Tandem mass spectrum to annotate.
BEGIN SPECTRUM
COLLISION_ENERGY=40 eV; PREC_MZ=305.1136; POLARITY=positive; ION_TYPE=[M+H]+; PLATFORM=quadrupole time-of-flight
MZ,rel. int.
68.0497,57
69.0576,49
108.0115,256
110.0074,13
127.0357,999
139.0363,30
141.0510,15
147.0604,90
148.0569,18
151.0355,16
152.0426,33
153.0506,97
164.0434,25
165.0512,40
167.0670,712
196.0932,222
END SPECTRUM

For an [M+H]+ ion, the uncharged species has mass 305.1136 - 1.0073 = 304.1063 Da.
Neutral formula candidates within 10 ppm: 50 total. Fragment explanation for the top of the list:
C11H12F4N6 +1.2 ppm, 100%
C13H18F2N2O2S +2.0 ppm, 100%
C13H13FN6O2 -6.8 ppm, 100%
Equally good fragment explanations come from C13H18F2N2O2S and C11H12F4N6. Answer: C13H18F2N2O2S, with +2.0 ppm error and RDBE 5.
Main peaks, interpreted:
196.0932 C11H12F2N+, loss of C2H7NO2S
167.0670 C10H9F2+, loss of C3H10N2O2S
153.0506 C9H7F2+, loss of C4H12N2O2S
147.0604 C10H8F+, loss of C3H11FN2O2S
127.0357 C7H5F2+, loss of C6H14N2O2S
108.0115 C2H6NO2S+, loss of C11H13F2N
68.0497 C4H6N+, loss of C9H13F2NO2S
Portions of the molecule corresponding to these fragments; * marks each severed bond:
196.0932 *N1CCCC(c2cc(F)ccc2F)C1
127.0357 *C(*)c1cc(F)ccc1F
108.0115 *S(=O)(=O)N(C)C
Hence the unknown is CN(C)S(=O)(=O)N1CCCC(c2cc(F)ccc2F)C1, corresponding to C13H18F2N2O2S.
